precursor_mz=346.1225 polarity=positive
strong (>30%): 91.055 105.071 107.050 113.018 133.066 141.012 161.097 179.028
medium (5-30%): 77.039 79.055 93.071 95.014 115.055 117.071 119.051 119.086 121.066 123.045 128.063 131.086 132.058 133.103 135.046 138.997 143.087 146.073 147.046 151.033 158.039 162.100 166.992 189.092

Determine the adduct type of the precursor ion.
[M+H]+
Monoisotopic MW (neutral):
345.1147
Possible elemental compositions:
C17H19N3O3S (+1.5 ppm), C12H26Cl2N3O2P (+3.6 ppm), C9H15F4N7O3 (-5.9 ppm); 73 CHNOPSFCl formulas within 10 ppm
Candidate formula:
C17H19N3O3S
Determine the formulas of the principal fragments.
161.097 C11H13O+, 113.018 C4H5N2S+, 105.071 C8H9+
Loss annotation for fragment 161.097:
C6H7N3O2S
SMILES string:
CC1CC1c1ccc(C2CC2C(=O)Nc2nc(CC(N)=O)cs2)o1
MS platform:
Bruker timsTOF Pro 2
Which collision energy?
40 eV
CCS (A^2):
193.7
